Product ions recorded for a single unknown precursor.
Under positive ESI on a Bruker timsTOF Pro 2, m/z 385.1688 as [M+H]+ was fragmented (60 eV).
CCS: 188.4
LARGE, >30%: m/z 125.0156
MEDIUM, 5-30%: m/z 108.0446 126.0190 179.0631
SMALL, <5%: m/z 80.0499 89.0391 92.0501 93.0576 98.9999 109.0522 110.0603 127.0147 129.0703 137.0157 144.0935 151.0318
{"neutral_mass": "384.1605", "precursor_ion": "C22H26ClN2O2+", "fragments": "179.0631 C11H12Cl+; 125.0156 C7H6Cl+; 108.0446 C6H6NO+", "diagnostic_ions": "125.0156 = chlorobenzyl", "formula": "C22H25ClN2O2", "rdbe": "11", "groups": "amide; benzene ring; pyridine; pyrrolidine; aryl chloride", "smiles": "O=C(N1CCC(OCc2ccncc2)C1)C1(c2cccc(Cl)c2)CCCC1"}
